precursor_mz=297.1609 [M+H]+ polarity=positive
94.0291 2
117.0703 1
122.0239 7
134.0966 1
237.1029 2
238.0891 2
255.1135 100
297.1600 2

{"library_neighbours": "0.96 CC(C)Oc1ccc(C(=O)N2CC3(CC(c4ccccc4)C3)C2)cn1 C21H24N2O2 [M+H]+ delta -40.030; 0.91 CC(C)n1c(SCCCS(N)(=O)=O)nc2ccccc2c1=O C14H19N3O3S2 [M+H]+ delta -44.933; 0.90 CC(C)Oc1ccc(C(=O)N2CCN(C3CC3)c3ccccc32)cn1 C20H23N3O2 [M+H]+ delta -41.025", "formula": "C18H20N2O2", "precursor_ion": "C18H21N2O2+", "fragments": "255.1135 C15H15N2O2+; 122.0239 C6H4NO2+", "neutral_losses": "C3H6 (propene) to 255.1135", "groups": "amide; benzene ring; pyridine", "smiles": "CC(C)Oc1cccc(C(=O)N2CCc3ccccc3C2)n1", "instrument": "Bruker timsTOF Pro 2", "collision_energy": "20 eV", "ccs": "175.6"}
